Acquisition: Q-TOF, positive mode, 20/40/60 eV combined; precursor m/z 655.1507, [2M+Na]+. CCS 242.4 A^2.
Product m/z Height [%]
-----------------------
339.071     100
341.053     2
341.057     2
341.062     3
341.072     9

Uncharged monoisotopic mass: 316.0794. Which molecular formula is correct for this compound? C15H13FN4OS. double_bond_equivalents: 11.
